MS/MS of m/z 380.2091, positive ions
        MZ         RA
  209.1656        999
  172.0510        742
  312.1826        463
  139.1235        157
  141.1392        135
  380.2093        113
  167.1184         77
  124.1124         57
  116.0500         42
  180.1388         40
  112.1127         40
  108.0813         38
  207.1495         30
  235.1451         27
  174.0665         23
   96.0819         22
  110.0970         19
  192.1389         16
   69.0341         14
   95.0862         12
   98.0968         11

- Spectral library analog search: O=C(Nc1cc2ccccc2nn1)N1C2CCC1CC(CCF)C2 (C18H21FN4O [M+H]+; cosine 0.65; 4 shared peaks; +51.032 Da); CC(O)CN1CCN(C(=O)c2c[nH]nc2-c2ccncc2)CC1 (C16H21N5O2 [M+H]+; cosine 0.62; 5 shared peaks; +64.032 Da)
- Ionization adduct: [M+H]+
- Neutral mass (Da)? 379.2008
- Formulas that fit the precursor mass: C20H30ClN3O2 (-2.2 ppm), C21H25N5O2 (+2.6 ppm), C21H33NOS2 (+3.9 ppm), C18H29ClF3N3 (+4.3 ppm); 43 CHNOPSFCl formulas within 10 ppm
- Neutral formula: C21H25N5O2
- SMILES: O=C(c1c[nH]nc1-c1ccncc1)N1CCC2(CCCN(C(=O)C3CC3)C2)C1
- Which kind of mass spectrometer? Bruker timsTOF Pro 2
- Energy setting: 40 eV
- Collision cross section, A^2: 190.1
